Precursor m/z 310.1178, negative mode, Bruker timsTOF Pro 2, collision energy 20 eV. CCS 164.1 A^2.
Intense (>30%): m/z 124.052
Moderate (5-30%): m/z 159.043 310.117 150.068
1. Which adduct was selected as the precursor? [M-H]-
2. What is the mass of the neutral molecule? 311.1245
3. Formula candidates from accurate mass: C7H18ClF4N7 (+0.8 ppm), C11H22ClN3O5 (+0.9 ppm), C15H16F3N3O (+1.7 ppm), C12H17F4N3O2 (-2.0 ppm), C8H19FN7O3P (-6.5 ppm); 36 CHNOPSFCl formulas within 10 ppm
4. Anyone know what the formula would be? C15H16F3N3O
5. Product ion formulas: 159.043 C8H6F3-; 150.068 C7H8N3O-; 124.052 C5H6N3O-
6. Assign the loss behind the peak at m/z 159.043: C7H9N3O
7. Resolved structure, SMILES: CC(Cc1ccccc1C(F)(F)F)NC(=O)Cc1ncc[nH]1
8. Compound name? 2-(1H-imidazol-2-yl)-N-{1-[2-(trifluoromethyl)phenyl]propan-2-yl}acetamide
